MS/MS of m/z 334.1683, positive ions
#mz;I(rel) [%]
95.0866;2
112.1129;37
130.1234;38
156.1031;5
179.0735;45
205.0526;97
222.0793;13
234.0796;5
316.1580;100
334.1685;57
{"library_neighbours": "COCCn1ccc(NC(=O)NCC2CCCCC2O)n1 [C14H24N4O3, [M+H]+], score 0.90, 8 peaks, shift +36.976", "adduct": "[M+H]+", "neutral_mass": "333.1601", "formula": "C16H20FN5O2", "precursor_ion": "C16H21FN5O2+", "rdbe": "9", "smiles": "CC(C)(O)C1CCCN1C(=O)Nc1ccn(-c2ncccc2F)n1", "instrument": "Bruker timsTOF Pro 2", "collision_energy": "20 eV", "ccs": "177.0"}
